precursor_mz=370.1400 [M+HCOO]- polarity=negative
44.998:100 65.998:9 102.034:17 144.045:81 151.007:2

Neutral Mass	325.1426
Formula	C18H19N3O3
Fragments	144.045 C9H6NO-, 102.034 C7H4N-, 65.998 C3NO-
Groups	amide; alcohol; benzene ring
Smiles	Cn1cccc1C(O)CCNC(=O)c1cc(-c2ccccc2)on1
Instrument	Orbitrap ID-X
Collision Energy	NCE 60
